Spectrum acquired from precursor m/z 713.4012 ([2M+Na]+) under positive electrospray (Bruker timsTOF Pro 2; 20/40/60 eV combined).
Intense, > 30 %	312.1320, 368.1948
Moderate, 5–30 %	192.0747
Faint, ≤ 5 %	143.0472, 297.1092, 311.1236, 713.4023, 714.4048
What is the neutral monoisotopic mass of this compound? 345.2052
What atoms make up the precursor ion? C38H54N6NaO6+
Annotated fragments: 368.1948 C19H27N3NaO3+, 312.1320 C15H19N3NaO3+, 192.0747 C7H11N3NaO2+
m/z 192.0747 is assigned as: C7H11N3NaO2+
From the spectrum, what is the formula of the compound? C19H27N3O3
What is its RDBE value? 8
Which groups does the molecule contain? amide, methoxy, benzene ring, pyrazole
Write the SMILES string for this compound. COc1c(C(=O)NCc2ccc(C)cc2OC(C)(C)C)c(C)nn1C
